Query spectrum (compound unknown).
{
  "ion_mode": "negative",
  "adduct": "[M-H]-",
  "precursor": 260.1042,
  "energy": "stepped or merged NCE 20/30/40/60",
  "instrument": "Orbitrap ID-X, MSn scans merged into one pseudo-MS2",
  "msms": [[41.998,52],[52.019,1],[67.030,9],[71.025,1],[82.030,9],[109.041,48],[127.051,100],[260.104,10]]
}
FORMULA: C13H15N3O3
GROUPS: amide, imide, pyridine
SMILES: O=C1CCC(NC(=O)CCc2cccnc2)C(=O)N1
